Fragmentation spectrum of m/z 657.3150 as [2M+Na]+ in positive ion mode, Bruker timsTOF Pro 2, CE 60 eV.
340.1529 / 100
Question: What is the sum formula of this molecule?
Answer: C18H23NO4
